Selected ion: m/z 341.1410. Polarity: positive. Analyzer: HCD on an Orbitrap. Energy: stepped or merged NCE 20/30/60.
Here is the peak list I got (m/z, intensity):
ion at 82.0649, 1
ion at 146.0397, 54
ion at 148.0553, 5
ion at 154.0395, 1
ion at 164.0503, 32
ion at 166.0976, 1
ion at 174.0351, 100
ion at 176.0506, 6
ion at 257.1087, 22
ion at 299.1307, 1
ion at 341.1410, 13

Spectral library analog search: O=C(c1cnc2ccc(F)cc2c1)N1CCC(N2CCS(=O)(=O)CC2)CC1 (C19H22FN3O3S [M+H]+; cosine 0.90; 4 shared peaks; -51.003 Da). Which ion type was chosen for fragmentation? [M+H]+. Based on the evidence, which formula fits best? C18H17FN4O2. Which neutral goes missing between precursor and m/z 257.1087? C3H4N2O. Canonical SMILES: Cc1nc(C2CCCCN2C(=O)c2cnc3ccc(F)cc3c2)no1.
